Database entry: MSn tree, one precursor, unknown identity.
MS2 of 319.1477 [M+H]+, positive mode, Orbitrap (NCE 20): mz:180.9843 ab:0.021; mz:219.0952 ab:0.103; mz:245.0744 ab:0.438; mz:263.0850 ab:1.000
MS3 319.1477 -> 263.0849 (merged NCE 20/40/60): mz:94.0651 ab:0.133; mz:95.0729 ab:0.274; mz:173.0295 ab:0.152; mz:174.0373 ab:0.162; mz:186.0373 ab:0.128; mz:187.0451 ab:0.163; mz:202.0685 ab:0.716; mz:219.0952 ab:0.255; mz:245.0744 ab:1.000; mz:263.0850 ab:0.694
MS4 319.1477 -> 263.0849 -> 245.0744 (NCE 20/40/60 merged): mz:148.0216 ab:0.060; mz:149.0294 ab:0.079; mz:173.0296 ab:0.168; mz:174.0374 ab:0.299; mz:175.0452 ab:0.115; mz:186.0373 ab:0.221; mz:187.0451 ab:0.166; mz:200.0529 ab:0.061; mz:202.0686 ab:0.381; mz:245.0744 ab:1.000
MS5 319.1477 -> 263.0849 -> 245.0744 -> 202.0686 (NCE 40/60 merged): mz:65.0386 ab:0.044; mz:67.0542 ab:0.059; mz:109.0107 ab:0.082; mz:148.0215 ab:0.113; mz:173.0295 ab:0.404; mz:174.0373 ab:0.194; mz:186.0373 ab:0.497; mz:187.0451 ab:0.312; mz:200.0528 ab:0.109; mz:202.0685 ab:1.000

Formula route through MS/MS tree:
C17H23N2O2S+ -(C4H8)-> C13H15N2O2S+ -(H2O)-> C13H13N2OS+ -(CHNO)-> C12H12NS+
FORMULA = C17H22N2O2S
SMILES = CC(C)(C)OC(=O)N1CCC(c2nc3ccccc3s2)CC1
